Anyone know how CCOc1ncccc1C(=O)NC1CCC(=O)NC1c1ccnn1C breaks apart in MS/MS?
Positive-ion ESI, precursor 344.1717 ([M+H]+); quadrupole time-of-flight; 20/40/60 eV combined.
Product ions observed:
strong (over 30%): 150.055 [C8H8NO2+]	122.024 [C6H4NO2+]. medium (5 to 30%): 94.029 [C5H4NO+]	177.114 [C9H13N4+]	178.098 [C9H12N3O+]	344.172 [C17H22N5O3+]. weak (up to 5%): 167.082 [C8H11N2O2+]	124.039 [C6H6NO2+].
Ion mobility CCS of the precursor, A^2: 184.2
